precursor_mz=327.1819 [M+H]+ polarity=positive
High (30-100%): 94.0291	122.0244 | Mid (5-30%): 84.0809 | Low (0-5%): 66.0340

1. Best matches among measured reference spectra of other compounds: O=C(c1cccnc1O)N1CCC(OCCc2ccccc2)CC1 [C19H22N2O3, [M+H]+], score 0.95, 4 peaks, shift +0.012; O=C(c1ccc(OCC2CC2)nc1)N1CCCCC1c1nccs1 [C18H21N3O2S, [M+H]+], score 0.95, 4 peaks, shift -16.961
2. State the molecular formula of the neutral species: C18H22N4O2
3. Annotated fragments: 122.0244 C6H4NO2+; 94.0291 C5H4NO+; 84.0809 C5H10N+; 66.0340 C4H4N+
4. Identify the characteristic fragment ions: 84.0809 = tetrahydropyridinium (piperidine type)
5. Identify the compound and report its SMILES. O=C(c1ccc(OCC2CC2)nc1)N1CCCC(n2ccnc2)C1
6. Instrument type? Bruker timsTOF Pro 2
7. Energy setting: 60 eV
8. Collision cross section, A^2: 189.1
